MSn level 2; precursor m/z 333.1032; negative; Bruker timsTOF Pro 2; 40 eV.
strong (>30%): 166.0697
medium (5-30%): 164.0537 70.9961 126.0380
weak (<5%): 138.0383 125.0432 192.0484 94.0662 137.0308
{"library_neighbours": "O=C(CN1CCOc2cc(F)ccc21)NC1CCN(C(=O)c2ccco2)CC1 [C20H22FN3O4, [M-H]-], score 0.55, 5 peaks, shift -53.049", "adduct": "[M-H]-", "candidate_formulas": "C15H24ClO4P (+1.2 ppm), C15H18N4O3S (+1.5 ppm), C16H11FN8 (+4.2 ppm); 77 CHNOPSFCl formulas within 10 ppm", "formula": "C15H18N4O3S", "precursor_ion": "C15H17N4O3S-", "smiles": "O=C(O)Cn1ccc(NC(=O)Cc2csc(C3CCCC3)n2)n1"}
